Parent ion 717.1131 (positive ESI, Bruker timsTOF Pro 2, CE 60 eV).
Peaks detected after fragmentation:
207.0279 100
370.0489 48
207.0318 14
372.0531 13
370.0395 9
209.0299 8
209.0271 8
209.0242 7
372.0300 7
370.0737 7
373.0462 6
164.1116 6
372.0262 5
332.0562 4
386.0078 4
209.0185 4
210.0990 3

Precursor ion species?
[2M+Na]+
Neutral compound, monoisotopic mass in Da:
347.0608
Which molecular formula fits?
C15H14ClN5OS
Connectivity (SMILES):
CC(=O)Nc1ccc(Cl)c(NCc2nc(-c3cccs3)n[nH]2)c1
